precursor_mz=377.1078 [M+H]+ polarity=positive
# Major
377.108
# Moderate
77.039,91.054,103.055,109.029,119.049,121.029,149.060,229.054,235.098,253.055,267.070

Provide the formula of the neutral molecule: C20H16N4O2S. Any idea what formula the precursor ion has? C20H17N4O2S+. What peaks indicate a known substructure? 77.039 = phenyl. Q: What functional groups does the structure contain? thioether, benzene ring, pyrazole, pyrimidine. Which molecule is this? 4-{[(2,3-dihydro-1,4-benzodioxin-2-yl)methyl]sulfanyl}-1-phenyl-1H-pyrazolo[3,4-d]pyrimidine. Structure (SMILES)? c1ccc(-n2ncc3c(SCC4COc5ccccc5O4)ncnc32)cc1. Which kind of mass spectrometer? Bruker timsTOF Pro 2. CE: stepped 20/40/60 eV. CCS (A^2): 187.1.
